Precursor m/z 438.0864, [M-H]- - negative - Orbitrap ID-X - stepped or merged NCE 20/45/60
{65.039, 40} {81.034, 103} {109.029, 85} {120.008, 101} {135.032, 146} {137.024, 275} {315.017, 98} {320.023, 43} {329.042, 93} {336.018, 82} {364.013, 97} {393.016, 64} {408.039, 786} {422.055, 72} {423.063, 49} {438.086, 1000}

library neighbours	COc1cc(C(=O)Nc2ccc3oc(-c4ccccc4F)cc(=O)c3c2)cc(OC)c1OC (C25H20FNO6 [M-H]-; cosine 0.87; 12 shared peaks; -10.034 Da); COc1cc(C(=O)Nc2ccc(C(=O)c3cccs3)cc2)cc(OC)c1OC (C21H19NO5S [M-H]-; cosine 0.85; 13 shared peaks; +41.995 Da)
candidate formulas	C22H18ClN3O5 (+0.4 ppm), C14H19ClF5N3O5 (+0.8 ppm), C13H22F4N3O5PS (-3.9 ppm), C23H13N5O5 (+4.6 ppm), C16H20ClF2N3O7 (-4.8 ppm); 135 CHNOPSFCl formulas within 5 ppm
formula	C22H18ClN3O5
fragments	423.063 C21H14ClN3O5-; 422.055 C21H13ClN3O5-; 408.039 C20H11ClN3O5-
neutral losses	CH3 (a methyl radical) to 423.063
groups	amide, methoxy, benzene ring, pyridine, aryl chloride
smiles	COc1cc(C(=O)Nc2ccc(Cl)c(-c3nc4ncccc4o3)c2)cc(OC)c1OC
name	N-(4-chloro-3-[1,3]oxazolo[4,5-b]pyridin-2-ylphenyl)-3,4,5-trimethoxybenzamide
